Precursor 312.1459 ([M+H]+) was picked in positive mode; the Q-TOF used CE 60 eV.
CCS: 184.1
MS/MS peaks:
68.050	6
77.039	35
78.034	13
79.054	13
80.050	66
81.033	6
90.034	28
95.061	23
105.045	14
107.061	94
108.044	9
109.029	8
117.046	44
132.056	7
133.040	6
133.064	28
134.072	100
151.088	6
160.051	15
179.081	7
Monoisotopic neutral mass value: 311.1382. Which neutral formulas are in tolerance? C13H26FNO2S2 (-0.9 ppm), C16H17N5O2 (+1.3 ppm), C12H22FNO7 (+1.9 ppm); 28 CHNOPSFCl formulas within 10 ppm. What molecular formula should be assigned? C16H17N5O2. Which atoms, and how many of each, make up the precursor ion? C16H18N5O2+. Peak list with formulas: 134.072 C7H8N3+; 117.046 C7H5N2+; 107.061 C6H7N2+; 95.061 C5H7N2+; 77.039 C6H5+. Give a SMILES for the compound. CCc1n[nH]c(=O)c(C(=O)Nc2ccc3[nH]ncc3c2)c1CC.
